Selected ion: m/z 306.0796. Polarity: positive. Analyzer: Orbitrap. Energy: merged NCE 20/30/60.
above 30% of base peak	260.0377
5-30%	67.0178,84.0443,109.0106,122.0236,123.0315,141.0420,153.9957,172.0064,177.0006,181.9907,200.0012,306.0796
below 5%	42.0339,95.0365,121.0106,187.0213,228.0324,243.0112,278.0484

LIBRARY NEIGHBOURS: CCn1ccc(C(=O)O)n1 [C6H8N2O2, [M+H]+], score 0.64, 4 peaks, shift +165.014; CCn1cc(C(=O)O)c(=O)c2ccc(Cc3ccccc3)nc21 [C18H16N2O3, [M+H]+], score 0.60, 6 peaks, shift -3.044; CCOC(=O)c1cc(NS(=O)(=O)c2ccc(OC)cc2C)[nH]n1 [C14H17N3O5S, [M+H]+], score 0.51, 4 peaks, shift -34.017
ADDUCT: [M+H]+
NEUTRAL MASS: 305.0722
FORMULA: C15H15NO4S
FRAGMENTS: 260.0377 C13H10NO3S+; 181.9907 C7H4NO3S+; 172.0064 C6H6NO3S+; 153.9957 C6H4NO2S+; 122.0236 C6H4NO2+
SMILES: c1cccc(Sc2c(O)c(C(=O)OCC)c(C)[nH]c2=O)c1
